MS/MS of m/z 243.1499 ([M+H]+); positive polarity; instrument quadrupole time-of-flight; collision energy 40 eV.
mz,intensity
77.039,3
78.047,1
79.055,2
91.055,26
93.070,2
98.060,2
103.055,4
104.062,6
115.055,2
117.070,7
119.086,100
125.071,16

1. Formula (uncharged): C15H18N2O
2. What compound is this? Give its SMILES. c1(Cn2cnc(C)c(C)c2=O)ccc(C)c(C)c1
